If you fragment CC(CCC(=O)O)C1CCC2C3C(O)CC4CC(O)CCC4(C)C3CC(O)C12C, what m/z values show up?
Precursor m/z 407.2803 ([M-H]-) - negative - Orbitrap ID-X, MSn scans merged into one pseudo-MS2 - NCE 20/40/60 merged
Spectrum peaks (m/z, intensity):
44.998 : 9 CHO2-
69.034 : 8 C4H5O-
161.097 : 8 C11H13O-
271.206 : 10 C19H27O-
287.201 : 31 C19H27O2-
289.216 : 100 C19H29O2-
343.263 : 73 C23H35O2-
407.280 : 89 C24H39O5-
